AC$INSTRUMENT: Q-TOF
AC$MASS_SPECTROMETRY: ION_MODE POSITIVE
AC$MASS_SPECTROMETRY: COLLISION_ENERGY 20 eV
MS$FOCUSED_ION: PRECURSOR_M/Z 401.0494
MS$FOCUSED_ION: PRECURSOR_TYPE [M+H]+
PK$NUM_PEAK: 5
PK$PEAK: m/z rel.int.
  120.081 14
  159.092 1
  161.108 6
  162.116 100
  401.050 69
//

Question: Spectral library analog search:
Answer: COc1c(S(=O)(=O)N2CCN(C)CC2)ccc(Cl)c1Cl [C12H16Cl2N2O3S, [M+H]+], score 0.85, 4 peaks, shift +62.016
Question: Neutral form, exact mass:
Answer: 400.0415
Question: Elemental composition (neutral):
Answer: C17H18Cl2N2O3S
Question: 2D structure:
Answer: COc1c(S(=O)(=O)N2CCN(c3ccccc3)CC2)ccc(Cl)c1Cl
